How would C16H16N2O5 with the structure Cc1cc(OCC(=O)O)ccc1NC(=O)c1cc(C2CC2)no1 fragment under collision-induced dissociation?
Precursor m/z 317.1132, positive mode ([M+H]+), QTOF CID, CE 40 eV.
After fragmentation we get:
80.050 29 C5H6N+
82.066 48 C5H8N+
107.050 22 C7H7O+
108.045 52 C6H6NO+
122.060 34 C7H8NO+
134.060 100 C8H8NO+
136.040 39 C7H6NO2+
180.066 67 C9H10NO3+
